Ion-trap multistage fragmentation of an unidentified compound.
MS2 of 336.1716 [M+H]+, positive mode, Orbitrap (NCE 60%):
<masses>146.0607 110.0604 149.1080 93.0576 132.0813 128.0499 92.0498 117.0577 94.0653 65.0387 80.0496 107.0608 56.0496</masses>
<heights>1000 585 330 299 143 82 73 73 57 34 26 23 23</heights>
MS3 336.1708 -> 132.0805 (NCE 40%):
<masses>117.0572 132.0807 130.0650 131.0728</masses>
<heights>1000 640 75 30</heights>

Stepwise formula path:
C20H22N3O2+ -(C11H12N2O2)-> C9H10N+
Formula: C20H21N3O2
Smiles: O=C1CC(CC(=O)N(Cc2ccccn2)C2CC2)c2ccccc2N1
